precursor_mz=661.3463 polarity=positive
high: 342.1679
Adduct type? [2M+Na]+
Theoretical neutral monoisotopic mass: 319.1784
Candidate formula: C18H25NO4
Parent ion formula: C36H50N2NaO8+
Instrument: Bruker timsTOF Pro 2
CE: 40 eV
Collision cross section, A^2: 253.9
